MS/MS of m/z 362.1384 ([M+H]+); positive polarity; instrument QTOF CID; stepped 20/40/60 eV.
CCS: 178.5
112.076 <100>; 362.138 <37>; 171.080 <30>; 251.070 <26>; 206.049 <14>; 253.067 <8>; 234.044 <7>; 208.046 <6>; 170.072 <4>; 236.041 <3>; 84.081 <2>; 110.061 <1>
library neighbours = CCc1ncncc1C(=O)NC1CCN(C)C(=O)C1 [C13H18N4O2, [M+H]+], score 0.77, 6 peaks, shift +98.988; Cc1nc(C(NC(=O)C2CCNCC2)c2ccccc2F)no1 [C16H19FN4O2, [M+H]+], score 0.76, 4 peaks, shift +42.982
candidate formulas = C17H20ClN5O2 (+1.6 ppm), C15H25ClN3O3P (-3.0 ppm), C12H28NO7PS (-3.6 ppm), C13H24N5O3PS (-7.3 ppm), C20H16FN5O (-7.7 ppm); 84 CHNOPSFCl formulas within 10 ppm
formula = C17H20ClN5O2
precursor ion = C17H21ClN5O2+
fragments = 251.070 C11H12ClN4O+, 234.044 C11H9ClN3O+, 206.049 C10H9ClN3+, 112.076 C6H10NO+
smiles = Cc1cc(C)n(-c2ccc(Cl)c(C(=O)NC3CCN(C)C(=O)C3)n2)n1
